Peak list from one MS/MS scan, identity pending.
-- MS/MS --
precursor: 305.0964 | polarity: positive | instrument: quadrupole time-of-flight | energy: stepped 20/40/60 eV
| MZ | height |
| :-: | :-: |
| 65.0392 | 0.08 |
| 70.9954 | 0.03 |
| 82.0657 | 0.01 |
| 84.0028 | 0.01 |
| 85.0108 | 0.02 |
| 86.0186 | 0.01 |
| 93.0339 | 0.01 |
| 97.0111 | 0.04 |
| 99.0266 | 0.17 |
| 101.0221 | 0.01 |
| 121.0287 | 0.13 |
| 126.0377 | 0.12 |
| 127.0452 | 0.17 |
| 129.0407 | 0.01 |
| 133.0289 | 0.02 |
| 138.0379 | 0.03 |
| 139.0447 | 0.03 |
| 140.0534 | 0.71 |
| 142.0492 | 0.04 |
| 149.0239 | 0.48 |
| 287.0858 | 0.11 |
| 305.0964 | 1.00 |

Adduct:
[M+H]+
In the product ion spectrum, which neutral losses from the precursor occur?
H2O (water) to 287.0858
Empirical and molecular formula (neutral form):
C15H16N2O3S
Hydrogen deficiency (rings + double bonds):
9
Enter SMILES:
Cc1nc(C)c(CCNC(=O)c2cccc(C(=O)O)c2)s1
